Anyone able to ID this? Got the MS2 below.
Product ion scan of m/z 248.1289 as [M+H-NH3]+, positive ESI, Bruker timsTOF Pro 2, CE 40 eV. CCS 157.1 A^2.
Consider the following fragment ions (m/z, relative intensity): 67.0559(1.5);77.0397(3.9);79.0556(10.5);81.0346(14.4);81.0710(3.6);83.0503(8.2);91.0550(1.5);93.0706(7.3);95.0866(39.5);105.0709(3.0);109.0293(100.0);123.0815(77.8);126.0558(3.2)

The [M+H-NH3]+ assignment implies a neutral mass of 248.1289 + 16.0193 = 264.1482 Da.
At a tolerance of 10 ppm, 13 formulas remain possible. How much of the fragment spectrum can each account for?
C14H20N2O3 +3.0 ppm, 99%
C8H21N6O2P +6.9 ppm, 99%
C7H17FN8O2 +8.8 ppm, 99%
Equal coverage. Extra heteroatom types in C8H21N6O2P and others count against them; C14H20N2O3 stands (+3.0 ppm, RDBE 6).
The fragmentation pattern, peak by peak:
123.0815 C8H11O+, loss of C6H7NO2
109.0293 C6H5O2+, loss of C8H13NO
95.0866 C7H11+, loss of C7H7NO3
93.0706 C7H9+, loss of C7H9NO3
83.0503 C5H7O+, loss of C9H11NO2
81.0710 C6H9+, loss of C8H9NO3
81.0346 C5H5O+, loss of C9H13NO2
79.0556 C6H7+, loss of C8H11NO3
77.0397 C6H5+, loss of C8H13NO3
Formula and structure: C14H20N2O3; Cc1cc(C(=O)NC2(CC(N)=O)CCCCC2)co1
